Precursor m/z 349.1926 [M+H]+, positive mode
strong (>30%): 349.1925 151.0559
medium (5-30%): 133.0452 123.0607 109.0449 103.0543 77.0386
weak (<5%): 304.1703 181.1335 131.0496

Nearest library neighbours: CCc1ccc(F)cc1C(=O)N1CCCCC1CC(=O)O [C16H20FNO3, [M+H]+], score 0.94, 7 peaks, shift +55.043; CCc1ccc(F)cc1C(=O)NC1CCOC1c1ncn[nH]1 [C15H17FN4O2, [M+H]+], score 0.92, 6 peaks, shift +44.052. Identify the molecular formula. C19H25FN2O3. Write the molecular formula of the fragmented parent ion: C19H26FN2O3+. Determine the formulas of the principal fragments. 151.0559 C9H8FO+, 133.0452 C9H6F+, 123.0607 C8H8F+, 109.0449 C7H6F+, 103.0543 C8H7+. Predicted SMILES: c1(C(=O)N2CCC(C3CCC(C(N)=O)O3)CC2)cc(F)ccc1CC. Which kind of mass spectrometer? Bruker timsTOF Pro 2. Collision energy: stepped 20/40/60 eV. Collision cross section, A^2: 177.0.
